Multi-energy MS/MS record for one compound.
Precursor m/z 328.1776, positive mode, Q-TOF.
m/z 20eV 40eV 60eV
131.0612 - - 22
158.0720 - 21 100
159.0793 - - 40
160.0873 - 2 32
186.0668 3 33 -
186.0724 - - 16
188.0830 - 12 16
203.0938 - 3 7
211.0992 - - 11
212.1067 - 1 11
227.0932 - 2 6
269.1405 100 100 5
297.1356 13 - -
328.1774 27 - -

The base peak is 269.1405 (C15H17N4O+) when the collision energy is low and 158.0720 (C9H8N3+) when it is high.
Question: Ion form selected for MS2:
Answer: [M+H]+
Question: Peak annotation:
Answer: 297.1356 C16H17N4O2+; 269.1405 C15H17N4O+; 211.0992 C12H11N4+; 188.0830 C10H10N3O+; 186.0668 C10H8N3O+; 160.0873 C9H10N3+; 158.0720 C9H8N3+; 131.0612 C8H7N2+
Question: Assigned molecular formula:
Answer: C17H21N5O2
Question: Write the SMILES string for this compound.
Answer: CNC(=O)C1(NC(=O)c2cncc(-c3cnn(C)c3)c2)CCCC1
